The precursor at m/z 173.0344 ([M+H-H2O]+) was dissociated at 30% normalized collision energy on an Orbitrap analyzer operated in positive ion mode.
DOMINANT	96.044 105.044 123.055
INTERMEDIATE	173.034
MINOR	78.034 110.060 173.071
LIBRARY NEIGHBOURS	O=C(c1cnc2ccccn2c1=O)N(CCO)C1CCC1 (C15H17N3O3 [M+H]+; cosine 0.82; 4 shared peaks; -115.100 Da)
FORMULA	C9H6N2O3
PRECURSOR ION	C9H5N2O2+
RDBE	8
SMILES	c1ccc2ncc(C(=O)O)c(=O)n2c1
